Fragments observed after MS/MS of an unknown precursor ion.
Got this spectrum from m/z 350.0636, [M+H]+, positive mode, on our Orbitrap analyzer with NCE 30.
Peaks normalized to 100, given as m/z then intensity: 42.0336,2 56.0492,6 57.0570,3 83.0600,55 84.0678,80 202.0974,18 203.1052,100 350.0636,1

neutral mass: 349.0555
precursor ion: C15H16N3O3S2+
fragments: 203.1052 C11H13N3O+, 202.0974 C11H12N3O+, 84.0678 C4H8N2+, 83.0600 C4H7N2+
formula: C15H15N3O3S2
rdbe: 10
groups: sulfonamide; benzene ring; thiophene; pyrazole
smiles: Cc1c(NS(=O)(=O)c2cccs2)c(=O)n(-c2ccccc2)n1C
